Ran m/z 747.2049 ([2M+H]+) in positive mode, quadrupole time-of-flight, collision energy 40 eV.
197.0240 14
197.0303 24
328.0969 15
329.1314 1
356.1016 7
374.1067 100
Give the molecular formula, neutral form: C19H19NO5S. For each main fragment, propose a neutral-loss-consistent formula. 374.1067 C19H20NO5S+. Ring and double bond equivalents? 11. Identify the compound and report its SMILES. C1c2ccccc2CN(C(=O)c2cccc(CS(C)(=O)=O)c2)C1C(=O)O.
